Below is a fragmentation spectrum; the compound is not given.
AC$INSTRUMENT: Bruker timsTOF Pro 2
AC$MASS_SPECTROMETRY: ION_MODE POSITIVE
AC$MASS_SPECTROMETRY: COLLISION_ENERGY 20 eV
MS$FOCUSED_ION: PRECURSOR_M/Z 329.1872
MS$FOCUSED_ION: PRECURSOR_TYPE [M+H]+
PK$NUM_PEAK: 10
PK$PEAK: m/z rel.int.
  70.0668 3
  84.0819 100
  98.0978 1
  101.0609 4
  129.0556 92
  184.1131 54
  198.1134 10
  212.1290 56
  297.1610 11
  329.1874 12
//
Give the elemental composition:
C19H24N2O3
Does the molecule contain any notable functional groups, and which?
ester; amide; methoxy; benzene ring; indole; piperidine
Suggested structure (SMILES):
COC(=O)CC(C)C(=O)N1CCCCC1c1cc2ccccc2[nH]1
